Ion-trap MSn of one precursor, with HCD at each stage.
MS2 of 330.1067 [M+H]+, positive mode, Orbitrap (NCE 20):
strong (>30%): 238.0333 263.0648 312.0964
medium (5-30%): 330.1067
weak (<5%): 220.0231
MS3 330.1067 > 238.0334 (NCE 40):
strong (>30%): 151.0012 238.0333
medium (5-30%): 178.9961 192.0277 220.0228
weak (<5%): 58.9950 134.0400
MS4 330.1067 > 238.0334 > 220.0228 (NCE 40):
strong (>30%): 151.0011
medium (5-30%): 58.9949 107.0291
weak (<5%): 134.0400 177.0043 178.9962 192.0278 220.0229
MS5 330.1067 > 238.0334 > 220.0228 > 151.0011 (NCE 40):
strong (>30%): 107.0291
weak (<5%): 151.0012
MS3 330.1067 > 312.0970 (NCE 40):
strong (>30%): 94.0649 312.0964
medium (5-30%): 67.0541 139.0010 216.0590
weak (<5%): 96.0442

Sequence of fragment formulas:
C17H17FN3OS+ -(H2O)-> C17H15FN3S+
1. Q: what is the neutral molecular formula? C17H16FN3OS
2. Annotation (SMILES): Cc1nc(C(=O)NCCn2cccc2)c(-c2ccc(F)cc2)s1
